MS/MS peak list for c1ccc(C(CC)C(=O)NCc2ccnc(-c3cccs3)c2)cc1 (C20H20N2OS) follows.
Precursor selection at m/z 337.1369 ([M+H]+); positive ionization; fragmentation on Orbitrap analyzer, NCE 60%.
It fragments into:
91.0541	999
189.0480	730
175.0451	346
162.0371	269
174.0372	111
190.0559	110
119.0854	73
337.1369	70
191.0637	58
217.0431	26
